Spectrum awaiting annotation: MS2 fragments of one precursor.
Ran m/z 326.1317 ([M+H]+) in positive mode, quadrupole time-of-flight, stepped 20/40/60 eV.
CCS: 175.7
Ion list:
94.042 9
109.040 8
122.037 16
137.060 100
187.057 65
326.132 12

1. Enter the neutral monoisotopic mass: 325.1238
2. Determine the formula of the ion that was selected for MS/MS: C15H18F2N3O3+
3. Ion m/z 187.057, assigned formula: C9H9F2O2+
4. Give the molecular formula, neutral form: C15H17F2N3O3
5. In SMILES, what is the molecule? COc1cc(CN(C)C(=O)c2cnn(C)c2)ccc1OC(F)F
